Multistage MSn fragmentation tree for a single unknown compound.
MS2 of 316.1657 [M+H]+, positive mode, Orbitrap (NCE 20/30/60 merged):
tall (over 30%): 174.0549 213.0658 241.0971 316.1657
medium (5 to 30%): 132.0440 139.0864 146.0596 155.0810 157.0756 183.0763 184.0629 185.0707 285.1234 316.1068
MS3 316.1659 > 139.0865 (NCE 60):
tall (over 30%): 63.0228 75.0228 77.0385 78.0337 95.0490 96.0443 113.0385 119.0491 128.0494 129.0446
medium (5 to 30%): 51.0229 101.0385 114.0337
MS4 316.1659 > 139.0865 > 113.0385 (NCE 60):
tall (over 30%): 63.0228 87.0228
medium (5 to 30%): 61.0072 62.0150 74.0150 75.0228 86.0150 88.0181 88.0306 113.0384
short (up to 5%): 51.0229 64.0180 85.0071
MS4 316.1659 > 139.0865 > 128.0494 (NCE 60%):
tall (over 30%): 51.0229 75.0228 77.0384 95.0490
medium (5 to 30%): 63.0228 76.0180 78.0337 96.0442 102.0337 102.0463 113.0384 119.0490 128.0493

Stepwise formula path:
C17H22N3O3+ -(C10H11NO2)-> C7H11N2O+
Which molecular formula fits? C17H21N3O3
Predicted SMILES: CCOc1ccc(Nc2ncccc2C(=O)NCC(C)O)cc1
